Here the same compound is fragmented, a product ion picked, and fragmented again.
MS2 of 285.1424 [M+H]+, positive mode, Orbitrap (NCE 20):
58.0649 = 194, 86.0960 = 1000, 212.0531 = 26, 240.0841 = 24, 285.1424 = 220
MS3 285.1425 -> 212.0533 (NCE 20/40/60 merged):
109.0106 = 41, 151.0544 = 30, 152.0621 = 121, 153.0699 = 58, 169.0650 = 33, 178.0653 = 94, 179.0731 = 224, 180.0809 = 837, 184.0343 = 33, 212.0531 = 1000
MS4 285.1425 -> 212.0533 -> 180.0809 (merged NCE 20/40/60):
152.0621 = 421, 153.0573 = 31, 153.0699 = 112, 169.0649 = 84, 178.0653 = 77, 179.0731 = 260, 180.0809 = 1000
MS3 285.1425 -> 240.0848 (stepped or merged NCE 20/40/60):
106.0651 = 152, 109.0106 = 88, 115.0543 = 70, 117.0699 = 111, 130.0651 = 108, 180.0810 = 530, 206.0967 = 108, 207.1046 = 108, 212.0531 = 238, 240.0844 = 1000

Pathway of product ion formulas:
C17H21N2S+ -(C4H11N)-> C13H10NS+ -(S)-> C13H10N+
C17H21N2S+ -(C2H7N)-> C15H14NS+
Formula: C17H20N2S
Name: promazine
Smiles: CN(C)CCCN1c2ccccc2Sc2ccccc21
